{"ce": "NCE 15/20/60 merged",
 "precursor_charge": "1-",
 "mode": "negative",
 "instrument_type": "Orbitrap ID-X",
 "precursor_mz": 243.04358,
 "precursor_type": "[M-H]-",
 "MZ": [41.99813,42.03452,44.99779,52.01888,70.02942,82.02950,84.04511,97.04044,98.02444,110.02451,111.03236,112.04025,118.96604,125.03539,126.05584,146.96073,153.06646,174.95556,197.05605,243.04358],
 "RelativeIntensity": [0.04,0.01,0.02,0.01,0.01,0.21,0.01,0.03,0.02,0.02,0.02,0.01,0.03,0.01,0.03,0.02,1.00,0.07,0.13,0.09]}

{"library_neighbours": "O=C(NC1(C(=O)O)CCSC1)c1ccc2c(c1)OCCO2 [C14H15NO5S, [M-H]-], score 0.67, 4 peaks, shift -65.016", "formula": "C9H12N2O4S", "precursor_ion": "C9H11N2O4S-", "class": "Organic acids and derivatives > Carboxylic acids and derivatives > Amino acids, peptides, and analogues", "smiles": "C1(C(=O)N2CSCC2C(=O)O)CCC(=O)N1", "name": "Pidotimod"}
